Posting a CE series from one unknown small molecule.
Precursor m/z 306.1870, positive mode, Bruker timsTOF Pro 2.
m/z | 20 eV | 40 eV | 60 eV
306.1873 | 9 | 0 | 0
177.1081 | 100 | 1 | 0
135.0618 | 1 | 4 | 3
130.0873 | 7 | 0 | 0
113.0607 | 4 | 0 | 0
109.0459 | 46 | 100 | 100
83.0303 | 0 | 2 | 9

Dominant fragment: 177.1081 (C12H14F+) at low energy, 109.0459 (C7H6F+) at high energy.
Question: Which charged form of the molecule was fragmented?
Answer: [M+H]+
Question: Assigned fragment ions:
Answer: 177.1081 C12H14F+, 109.0459 C7H6F+
Question: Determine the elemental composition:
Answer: C18H24FNO2
Question: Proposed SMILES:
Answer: O=C(NC(c1ccc(F)cc1)C1CCCC1)C1CCOCC1
